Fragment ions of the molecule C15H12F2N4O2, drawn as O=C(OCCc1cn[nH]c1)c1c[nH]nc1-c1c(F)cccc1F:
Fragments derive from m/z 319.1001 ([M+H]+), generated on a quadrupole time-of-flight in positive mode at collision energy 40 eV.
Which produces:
| M/Z | Abundance % | annotation |
| :--- | :--- | :--- |
| 207.0365 | 5 | C10H5F2N2O+ |
| 95.0608 | 100 | C5H7N2+ |
| 69.0451 | 6 | C3H5N2+ |
| 68.0498 | 11 |  |
